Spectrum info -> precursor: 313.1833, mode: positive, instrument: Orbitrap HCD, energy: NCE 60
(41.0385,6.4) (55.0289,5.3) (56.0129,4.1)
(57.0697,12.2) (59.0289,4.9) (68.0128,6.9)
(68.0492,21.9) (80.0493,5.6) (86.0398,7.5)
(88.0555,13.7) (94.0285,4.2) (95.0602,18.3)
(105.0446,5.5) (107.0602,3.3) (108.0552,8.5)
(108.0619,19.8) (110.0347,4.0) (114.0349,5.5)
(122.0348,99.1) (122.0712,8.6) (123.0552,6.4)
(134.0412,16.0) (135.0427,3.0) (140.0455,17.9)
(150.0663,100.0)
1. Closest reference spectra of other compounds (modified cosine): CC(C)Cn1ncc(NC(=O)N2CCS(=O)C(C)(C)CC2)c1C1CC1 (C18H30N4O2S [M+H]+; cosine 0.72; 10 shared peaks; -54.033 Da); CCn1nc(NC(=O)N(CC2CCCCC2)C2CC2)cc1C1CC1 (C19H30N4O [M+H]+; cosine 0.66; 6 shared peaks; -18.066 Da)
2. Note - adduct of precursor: [M+H]+
3. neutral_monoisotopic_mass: 312.1762
4. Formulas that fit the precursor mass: C15H22F2N4O (-0.5 ppm), C10H28N6OS2 (-1.9 ppm), C10H20N10O2 (-3.4 ppm), C12H23F3N4O2 (-4.1 ppm); 14 CHNOPSFCl formulas within 5 ppm
5. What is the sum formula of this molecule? C15H22F2N4O
6. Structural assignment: CCC(C)n1ncc(NC(=O)N2CCC(F)(F)C2)c1C1CC1
7. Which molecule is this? N-[1-(butan-2-yl)-5-cyclopropyl-1H-pyrazol-4-yl]-3,3-difluoropyrrolidine-1-carboxamide
